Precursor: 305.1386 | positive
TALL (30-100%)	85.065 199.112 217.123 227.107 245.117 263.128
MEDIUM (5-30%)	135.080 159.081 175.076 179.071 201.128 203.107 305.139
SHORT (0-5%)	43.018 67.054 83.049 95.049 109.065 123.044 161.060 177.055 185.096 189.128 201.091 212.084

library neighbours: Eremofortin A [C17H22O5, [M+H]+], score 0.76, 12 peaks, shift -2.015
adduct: [M+H]+
formula: C17H20O5
fragments: 245.117 C15H17O3+, 199.112 C14H15O+, 85.065 C5H9O+
np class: Terpenoids / Sesquiterpenoids
groups: ester, ketone, furan, epoxide
smiles: CC(=O)OC1c2c(C)coc2C(=O)C23OC2CCC(C)C13C
name: 1,10-Epoxydecompositin
main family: Asteraceae
instrument: Orbitrap ID-X
collision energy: NCE 15%
